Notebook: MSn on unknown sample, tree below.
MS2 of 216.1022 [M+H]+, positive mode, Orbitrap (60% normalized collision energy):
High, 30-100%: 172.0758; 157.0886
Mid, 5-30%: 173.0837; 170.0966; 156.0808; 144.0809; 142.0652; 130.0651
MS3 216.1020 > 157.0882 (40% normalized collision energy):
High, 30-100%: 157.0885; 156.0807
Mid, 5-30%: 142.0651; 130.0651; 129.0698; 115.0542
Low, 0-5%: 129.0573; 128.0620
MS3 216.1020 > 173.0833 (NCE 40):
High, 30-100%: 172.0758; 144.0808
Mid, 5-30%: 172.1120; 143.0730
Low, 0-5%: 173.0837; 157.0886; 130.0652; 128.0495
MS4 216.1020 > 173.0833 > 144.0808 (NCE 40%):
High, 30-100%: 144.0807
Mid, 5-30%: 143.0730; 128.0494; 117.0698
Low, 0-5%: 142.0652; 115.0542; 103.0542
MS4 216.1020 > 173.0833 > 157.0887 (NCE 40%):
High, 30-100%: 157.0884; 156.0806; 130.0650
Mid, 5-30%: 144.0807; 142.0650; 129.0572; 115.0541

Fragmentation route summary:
C13H14NO2+ -(C2H3O2)-> C11H11N+
C13H14NO2+ -(C2H3O)-> C11H11NO+ -(CHO)-> C10H10N+
C13H14NO2+ -(C2H3O)-> C11H11NO+ -(O)-> C11H11N+
- Give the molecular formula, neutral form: C13H13NO2
- Translate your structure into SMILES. CCc1c(C)nc2ccccc2c1C(=O)O
- What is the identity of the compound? 3-ethyl-2-methylquinoline-4-carboxylic acid
